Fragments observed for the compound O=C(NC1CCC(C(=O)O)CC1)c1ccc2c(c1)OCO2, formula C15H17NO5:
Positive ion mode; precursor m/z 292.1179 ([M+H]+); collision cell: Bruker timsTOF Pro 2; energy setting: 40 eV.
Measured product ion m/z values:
77.0393 (11%) / 79.0551 (13%) / 81.0703 (64%) / 93.0339 (61%) / 95.0498 (23%) / 121.0287 (12%) / 123.0446 (45%) / 148.0412 (6%) / 149.0240 (100%) / 166.0505 (17%)
Ion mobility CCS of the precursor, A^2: 169.9
